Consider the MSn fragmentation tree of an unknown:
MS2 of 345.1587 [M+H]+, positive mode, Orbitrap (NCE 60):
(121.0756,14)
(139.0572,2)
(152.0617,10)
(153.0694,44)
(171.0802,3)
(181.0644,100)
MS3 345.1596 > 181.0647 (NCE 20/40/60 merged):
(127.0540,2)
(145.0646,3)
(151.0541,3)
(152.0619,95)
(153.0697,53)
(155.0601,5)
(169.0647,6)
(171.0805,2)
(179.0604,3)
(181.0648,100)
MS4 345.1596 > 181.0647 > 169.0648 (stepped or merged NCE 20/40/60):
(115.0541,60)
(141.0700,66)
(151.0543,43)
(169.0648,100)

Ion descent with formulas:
C22H21N2O2+ -(C9H12N2O)-> C13H9O+ -(C)-> C12H9O+
FORMULA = C22H20N2O2
SMILES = CC(=O)N(C)c1ccc(NC(=O)c2ccc(-c3ccccc3)cc2)cc1
